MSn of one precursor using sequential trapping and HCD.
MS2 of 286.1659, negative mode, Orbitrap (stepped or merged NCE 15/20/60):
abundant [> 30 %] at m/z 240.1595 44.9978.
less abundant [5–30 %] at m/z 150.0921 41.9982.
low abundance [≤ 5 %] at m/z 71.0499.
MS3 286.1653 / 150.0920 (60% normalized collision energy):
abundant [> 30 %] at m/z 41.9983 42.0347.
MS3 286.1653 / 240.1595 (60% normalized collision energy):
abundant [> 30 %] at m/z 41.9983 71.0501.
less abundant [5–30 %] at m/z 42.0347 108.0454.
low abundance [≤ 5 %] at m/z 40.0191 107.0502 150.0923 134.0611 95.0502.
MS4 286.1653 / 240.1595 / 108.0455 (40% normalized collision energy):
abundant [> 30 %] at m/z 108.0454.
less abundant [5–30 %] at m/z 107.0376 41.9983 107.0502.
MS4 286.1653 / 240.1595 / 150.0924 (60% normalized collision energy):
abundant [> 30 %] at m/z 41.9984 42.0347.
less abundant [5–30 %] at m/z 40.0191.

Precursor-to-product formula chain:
C14H24NO5-, minus C5H12O4 gives C9H12NO-
C14H24NO5-, minus CH2O2 gives C13H22NO3-, minus C7H16O2 gives C6H6NO-
C14H24NO5-, minus CH2O2 gives C13H22NO3-, minus C4H10O2 gives C9H12NO-
Adduct	[M+HCOO]-
Formula	C13H23NO3
Smiles	CC=CC=C(C)C(=O)NC(CO)C(C)(O)CC
